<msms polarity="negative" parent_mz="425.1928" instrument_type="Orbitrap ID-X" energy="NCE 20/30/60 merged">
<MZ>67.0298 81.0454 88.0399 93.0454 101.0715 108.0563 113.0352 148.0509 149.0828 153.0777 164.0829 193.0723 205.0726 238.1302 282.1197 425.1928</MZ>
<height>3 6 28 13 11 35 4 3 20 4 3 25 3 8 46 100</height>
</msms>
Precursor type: [M-H]-
Formula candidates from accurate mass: C17H30F3N4O3P (-1.6 ppm), C21H26N6O4 (-3.5 ppm), C14H31F4N4O4P (-4.3 ppm); 66 CHNOPSFCl formulas within 5 ppm
Which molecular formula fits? C21H26N6O4
Title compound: His-[D-2-ME-Trp]-Ala
Structure, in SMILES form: Cc1[nH]c2ccccc2c1CC(NC(=O)C(N)Cc1cnc[nH]1)C(=O)NC(C)C(=O)O
